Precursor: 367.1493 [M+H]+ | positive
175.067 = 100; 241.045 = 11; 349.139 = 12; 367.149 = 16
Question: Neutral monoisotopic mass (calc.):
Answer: 366.1413
Question: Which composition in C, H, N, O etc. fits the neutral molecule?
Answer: C18H23FN2O3S
Question: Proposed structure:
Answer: O=S(=O)(Cc1ccn(-c2ccc(F)cc2)n1)CC(O)C1CCCCC1
Question: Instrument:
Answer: Bruker timsTOF Pro 2
Question: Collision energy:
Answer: 20 eV
Question: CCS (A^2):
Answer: 190.7
